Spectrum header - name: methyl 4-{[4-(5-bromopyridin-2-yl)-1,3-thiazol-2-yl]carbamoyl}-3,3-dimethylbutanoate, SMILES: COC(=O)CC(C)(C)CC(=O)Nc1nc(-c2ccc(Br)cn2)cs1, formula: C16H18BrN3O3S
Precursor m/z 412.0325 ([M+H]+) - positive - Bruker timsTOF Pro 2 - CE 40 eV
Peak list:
BIG PEAKS (>30%): m/z 255.9537 [C8H7BrN3S+]
MID-SIZE PEAKS (5-30%): m/z 69.0705 [C5H9+]; 73.0657 [C4H9O+]; 129.0912 [C7H13O2+]; 213.9316; 228.9414; 281.9346 [C9H5BrN3OS+]; 380.0081 [C15H15BrN3O2S+]
SMALL PEAKS (<5%): m/z 87.0816 [C5H11O+]; 97.0651 [C6H9O+]; 157.0861 [C8H13O3+]
CCS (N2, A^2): 188.9
